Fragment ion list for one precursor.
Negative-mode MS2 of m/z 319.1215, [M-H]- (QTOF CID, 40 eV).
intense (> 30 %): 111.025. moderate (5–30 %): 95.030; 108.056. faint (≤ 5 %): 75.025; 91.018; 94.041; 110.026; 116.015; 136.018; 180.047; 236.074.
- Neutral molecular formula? C15H17FN4O3
- Predicted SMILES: COc1cccc(F)c1C(=O)NCC1CCC(c2ncn[nH]2)O1
